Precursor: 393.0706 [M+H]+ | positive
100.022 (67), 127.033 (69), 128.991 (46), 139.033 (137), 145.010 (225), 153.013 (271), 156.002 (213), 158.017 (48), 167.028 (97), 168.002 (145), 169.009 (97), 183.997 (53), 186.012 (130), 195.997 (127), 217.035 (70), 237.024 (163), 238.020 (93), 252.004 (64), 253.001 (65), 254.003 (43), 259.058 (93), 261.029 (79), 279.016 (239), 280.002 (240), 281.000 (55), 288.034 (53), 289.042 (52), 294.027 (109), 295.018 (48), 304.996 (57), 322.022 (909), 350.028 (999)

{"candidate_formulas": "C14H23Cl2FO5S (+1.5 ppm), C16H14ClFN6OS (+2.8 ppm), C9H10F6N8OS (+7.8 ppm); 222 CHNOPSFCl formulas within 10 ppm", "formula": "C16H14ClFN6OS", "groups": "amide, tertiary amine, benzene ring, thiazole, aryl fluoride, aryl chloride", "smiles": "CN1CCc2nc(NC(=O)c3cn(-c4cccc(Cl)c4F)nn3)sc2C1", "instrument": "Bruker timsTOF Pro 2", "collision_energy": "20/40/60 eV combined", "ccs": "201.8"}
